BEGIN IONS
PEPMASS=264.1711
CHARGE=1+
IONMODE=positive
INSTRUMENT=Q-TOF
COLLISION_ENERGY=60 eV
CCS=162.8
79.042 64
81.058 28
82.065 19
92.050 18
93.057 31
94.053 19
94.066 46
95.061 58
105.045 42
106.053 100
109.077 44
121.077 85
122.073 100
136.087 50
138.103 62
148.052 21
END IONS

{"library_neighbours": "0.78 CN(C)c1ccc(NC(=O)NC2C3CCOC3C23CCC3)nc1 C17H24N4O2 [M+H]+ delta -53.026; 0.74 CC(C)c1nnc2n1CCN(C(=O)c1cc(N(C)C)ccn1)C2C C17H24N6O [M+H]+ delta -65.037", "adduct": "[M+H]+", "neutral_mass": "263.1634", "formula": "C14H21N3O2", "fragments": "138.103 C7H12N3+; 136.087 C7H10N3+; 122.073 C6H8N3+; 121.077 C7H9N2+; 106.053 C6H6N2+; 95.061 C5H7N2+; 94.066 C6H8N+; 79.042 C5H5N+", "name": "N-[5-(dimethylamino)pyridin-2-yl]-2-methyloxane-3-carboxamide", "smiles": "CC1OCCCC1C(=O)Nc1ccc(N(C)C)cn1"}
